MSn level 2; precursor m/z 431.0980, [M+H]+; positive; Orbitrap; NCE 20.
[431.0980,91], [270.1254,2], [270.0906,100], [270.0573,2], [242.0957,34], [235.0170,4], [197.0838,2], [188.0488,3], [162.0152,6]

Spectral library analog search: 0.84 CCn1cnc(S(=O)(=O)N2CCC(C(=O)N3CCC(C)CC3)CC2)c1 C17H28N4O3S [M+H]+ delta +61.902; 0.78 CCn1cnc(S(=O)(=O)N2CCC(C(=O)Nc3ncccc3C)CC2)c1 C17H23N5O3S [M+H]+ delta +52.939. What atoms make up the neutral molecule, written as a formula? C15H22N6O3S3. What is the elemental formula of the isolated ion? C15H23N6O3S3+. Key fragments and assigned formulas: 270.0906 C11H16N3O3S+; 242.0957 C10H16N3O2S+; 235.0170 C10H7N2O3S+; 162.0152 C4H8N3S2+. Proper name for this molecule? 1-[(1-ETHYL-1H-IMIDAZOL-4-YL)SULFONYL]-N-[5-(ETHYLSULFANYL)-1,3,4-THIADIAZOL-2-YL]PIPERIDINE-4-CARBOXAMIDE. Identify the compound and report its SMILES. c1c(S(=O)(=O)N2CCC(C(=O)Nc3nnc(SCC)s3)CC2)ncn1CC.
